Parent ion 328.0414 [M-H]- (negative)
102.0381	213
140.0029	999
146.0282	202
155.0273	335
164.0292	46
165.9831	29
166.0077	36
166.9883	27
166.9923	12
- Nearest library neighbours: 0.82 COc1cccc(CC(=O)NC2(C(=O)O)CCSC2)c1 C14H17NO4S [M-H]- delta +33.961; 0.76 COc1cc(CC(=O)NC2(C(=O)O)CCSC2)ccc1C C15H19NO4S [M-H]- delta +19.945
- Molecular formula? C14H16ClNO4S
- Can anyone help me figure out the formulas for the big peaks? 155.0273 C8H8ClO-, 146.0282 C5H8NO2S-, 102.0381 C4H8NS-
- Give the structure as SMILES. COc1ccc(Cl)cc1CC(=O)NC1(C(=O)O)CCSC1
- MS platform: Bruker timsTOF Pro 2
- Energy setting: 40 eV
- Collision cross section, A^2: 248.2
